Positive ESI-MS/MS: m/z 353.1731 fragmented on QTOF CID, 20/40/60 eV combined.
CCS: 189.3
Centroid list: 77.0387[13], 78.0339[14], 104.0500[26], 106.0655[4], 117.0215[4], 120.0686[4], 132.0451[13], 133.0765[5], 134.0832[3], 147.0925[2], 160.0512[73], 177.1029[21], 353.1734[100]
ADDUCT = [M+H]+
NEUTRAL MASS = 352.1648
PRECURSOR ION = C18H21N6O2+
FRAGMENTS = 177.1029 C10H13N2O+; 160.0512 C8H6N3O+; 104.0500 C7H6N+
DIAGNOSTIC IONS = 77.0387 = phenyl
FORMULA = C18H20N6O2
RDBE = 12
GROUPS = amide; aniline nitrogen; benzene ring; pyridine; morpholine
SMILES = c1(CNC(=O)c2ccc3nnn(C)c3c2)cccc(N2CCOCC2)n1
